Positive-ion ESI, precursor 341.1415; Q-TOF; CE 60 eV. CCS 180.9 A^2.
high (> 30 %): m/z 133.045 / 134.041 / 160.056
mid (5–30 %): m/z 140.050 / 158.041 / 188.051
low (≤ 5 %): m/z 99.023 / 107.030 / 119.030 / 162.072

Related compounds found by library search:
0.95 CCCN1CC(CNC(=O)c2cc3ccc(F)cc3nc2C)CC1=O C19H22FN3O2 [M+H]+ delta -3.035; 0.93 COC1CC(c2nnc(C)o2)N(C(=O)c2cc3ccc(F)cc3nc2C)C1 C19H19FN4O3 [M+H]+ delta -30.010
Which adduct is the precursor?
[M+H]+
Give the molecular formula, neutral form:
C18H17FN4O2
What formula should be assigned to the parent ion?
C18H18FN4O2+
Report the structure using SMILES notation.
Cc1nc2cc(F)ccc2cc1C(=O)NC1CC(O)C1n1cccn1
